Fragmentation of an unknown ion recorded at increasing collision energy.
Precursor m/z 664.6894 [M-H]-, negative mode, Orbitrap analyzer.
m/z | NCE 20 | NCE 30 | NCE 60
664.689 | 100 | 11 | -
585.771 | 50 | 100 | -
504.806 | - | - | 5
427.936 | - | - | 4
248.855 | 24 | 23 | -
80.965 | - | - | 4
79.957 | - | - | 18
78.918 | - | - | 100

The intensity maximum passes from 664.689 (C19H9Br4O5S-) at low energy to 78.918 (Br-) at high energy.
fragments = 585.771 C19H9Br3O5S-; 248.855 C6H3Br2O-; 79.957 O3S-; 78.918 Br-
formula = C19H10Br4O5S
class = Benzofurans / Benzofuranones
smiles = O=S1(=O)OC(c2cc(Br)c(O)c(Br)c2)(c2cc(Br)c(O)c(Br)c2)c2ccccc21
name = Bromophenol blue
